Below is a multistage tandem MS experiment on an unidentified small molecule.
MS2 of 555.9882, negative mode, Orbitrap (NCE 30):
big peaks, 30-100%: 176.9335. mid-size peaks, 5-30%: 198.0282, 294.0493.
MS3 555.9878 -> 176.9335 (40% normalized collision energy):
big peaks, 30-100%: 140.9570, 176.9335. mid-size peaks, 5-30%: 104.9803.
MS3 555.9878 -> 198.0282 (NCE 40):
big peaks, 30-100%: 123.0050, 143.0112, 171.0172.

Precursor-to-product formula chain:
C20H16Cl3F3N3O4S- -(C14H13ClF3N3O4)-> C6H3Cl2S-
C20H16Cl3F3N3O4S- -(C12H13Cl3O4S)-> C8H3F3N3-
1. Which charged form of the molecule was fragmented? [M+Cl]-
2. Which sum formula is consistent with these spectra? C20H16Cl2F3N3O4S
3. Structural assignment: Clc1ccc(SC2OC(CO)C(O)C(n3cc(-c4cc(F)c(F)c(F)c4)nn3)C2O)cc1Cl
